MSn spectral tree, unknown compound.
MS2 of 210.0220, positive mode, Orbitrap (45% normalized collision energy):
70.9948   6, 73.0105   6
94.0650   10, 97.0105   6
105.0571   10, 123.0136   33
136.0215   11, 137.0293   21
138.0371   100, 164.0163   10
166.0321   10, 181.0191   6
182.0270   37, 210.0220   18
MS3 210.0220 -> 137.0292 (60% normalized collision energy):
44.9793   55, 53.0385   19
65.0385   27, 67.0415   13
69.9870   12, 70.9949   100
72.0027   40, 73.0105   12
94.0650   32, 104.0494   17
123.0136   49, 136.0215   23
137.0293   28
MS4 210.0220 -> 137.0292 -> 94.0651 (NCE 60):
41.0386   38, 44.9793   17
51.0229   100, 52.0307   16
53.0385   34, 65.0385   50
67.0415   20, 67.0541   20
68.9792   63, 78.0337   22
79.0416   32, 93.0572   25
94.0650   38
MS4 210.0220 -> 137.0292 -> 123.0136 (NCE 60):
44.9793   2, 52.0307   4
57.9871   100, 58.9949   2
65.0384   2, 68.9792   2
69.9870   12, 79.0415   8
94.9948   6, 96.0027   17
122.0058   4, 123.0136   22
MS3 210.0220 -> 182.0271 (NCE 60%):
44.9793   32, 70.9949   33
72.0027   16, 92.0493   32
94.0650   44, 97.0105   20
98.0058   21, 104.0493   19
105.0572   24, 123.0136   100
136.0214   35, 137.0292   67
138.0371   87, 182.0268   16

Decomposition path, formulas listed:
C9H8NO3S+ -(C2HO3)-> C7H7NS+ -(CH2)-> C6H5NS+
C9H8NO3S+ -(CO)-> C8H8NO2S+
State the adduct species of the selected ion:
[M+H]+
Give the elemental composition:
C9H7NO3S
Resolved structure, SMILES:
Cc1sc(-c2ccco2)nc1C(=O)O
